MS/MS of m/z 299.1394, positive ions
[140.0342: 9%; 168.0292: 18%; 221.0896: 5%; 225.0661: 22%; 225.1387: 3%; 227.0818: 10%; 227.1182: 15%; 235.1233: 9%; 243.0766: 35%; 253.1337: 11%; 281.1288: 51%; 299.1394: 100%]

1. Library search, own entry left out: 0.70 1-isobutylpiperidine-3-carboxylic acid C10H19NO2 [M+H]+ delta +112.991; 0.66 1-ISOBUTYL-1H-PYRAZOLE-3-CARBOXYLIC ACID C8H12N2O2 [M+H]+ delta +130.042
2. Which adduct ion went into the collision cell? [M+H]+
3. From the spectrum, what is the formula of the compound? C17H18N2O3
4. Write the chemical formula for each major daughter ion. 281.1288 C17H17N2O2+; 253.1337 C16H17N2O+; 243.0766 C13H11N2O3+; 235.1233 C16H15N2+; 227.1182 C14H15N2O+; 227.0818 C13H11N2O2+; 225.0661 C13H9N2O2+
5. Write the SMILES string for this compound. CCCCN(C(=O)c1cccc(C(=O)O)n1)c1ccccc1
6. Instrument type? Orbitrap ID-X
7. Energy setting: 20% (normalized)
